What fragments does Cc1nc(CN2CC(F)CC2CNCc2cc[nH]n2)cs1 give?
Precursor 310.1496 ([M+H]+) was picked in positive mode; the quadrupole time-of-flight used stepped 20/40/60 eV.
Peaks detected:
strong (>30%): 213.0860 112.0219 310.1499
medium (5-30%): 70.9950 215.0826
weak (<5%): 193.0800
Collision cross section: 165.3
